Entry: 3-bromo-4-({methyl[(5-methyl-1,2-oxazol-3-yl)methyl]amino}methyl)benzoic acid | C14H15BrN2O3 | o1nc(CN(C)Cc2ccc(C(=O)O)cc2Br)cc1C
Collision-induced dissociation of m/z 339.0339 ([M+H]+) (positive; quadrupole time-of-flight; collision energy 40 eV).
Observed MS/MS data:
+++ > 30 % at m/z 212.955 [C8H6BrO2+].
++ 5–30 % at m/z 184.961 [C7H6BrO+] 255.997 [C10H11BrNO2+].
